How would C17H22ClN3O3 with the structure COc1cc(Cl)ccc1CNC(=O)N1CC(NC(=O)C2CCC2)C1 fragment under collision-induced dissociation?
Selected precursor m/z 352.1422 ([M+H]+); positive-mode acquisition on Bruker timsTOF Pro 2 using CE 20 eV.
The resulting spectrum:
125.0154/23 [C7H6Cl+]
155.0264/485 [C8H8ClO+]
155.1185/1000 [C8H15N2O+]
181.0978/598 [C9H13N2O2+]
271.0849/47
309.1370/48
352.1440/186 [C17H23ClN3O3+]
